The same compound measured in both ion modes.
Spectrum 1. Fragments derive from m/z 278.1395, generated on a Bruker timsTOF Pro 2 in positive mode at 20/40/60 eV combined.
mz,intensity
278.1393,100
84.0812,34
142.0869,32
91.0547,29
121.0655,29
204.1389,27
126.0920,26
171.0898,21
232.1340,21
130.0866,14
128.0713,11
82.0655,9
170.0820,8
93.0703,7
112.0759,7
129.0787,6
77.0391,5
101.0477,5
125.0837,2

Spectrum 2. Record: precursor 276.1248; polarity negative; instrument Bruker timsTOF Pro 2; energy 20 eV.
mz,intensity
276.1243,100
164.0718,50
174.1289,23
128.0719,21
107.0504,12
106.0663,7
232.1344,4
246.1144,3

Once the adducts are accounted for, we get 277.1322 from 278.1395 as [M+H]+, 277.1321 from 276.1248 as [M-H]-.
1. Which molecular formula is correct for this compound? C15H19NO4
2. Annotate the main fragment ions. from the [M+H]+ precursor, 204.1389 C13H18NO+; 142.0869 C7H12NO2+; 121.0655 C8H9O+; 91.0547 C7H7+; 84.0812 C5H10N+
3. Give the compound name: 3-methyl-1-[2-(4-methylphenoxy)acetyl]pyrrolidine-3-carboxylic acid
4. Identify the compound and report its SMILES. c1cc(OCC(=O)N2CCC(C)(C(=O)O)C2)ccc1C
